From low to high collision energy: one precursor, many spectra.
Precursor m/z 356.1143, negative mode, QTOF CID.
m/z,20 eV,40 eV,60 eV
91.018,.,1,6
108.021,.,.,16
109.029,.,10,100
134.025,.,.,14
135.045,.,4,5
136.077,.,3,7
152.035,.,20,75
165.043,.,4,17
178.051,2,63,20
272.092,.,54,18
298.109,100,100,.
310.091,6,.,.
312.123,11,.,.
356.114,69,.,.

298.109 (C17H16NO4-) rules the low-energy spectrum, and 109.029 (C6H5O2-) rules the high-energy one.
Question: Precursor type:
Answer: [M-H]-
Question: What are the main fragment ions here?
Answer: 312.123 C18H18NO4-; 298.109 C17H16NO4-; 272.092 C15H14NO4-; 178.051 C9H8NO3-; 165.043 C8H7NO3-; 152.035 C7H6NO3-; 134.025 C7H4NO2-; 109.029 C6H5O2-
Question: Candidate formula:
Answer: C19H19NO6
Question: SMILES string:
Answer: O=C(O)COc1ccc(CCNC(=O)c2cccc3c2OCCO3)cc1
